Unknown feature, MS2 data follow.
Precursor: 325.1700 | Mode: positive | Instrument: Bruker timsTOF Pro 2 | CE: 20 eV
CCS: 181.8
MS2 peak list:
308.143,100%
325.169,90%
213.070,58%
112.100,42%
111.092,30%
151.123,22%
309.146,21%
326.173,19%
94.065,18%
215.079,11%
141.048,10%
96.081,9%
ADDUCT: [M+H]+
PRECURSOR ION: C15H25N4O2S+
NEUTRAL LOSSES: H3N (ammonia) to 308.143
FORMULA: C15H24N4O2S
GROUPS: primary amine, sulfonamide, pyrrolidine, pyrazole
SMILES: Cn1cc(S(=O)(=O)N2CC3CCC3(N)C2)c(C2CCCC2)n1
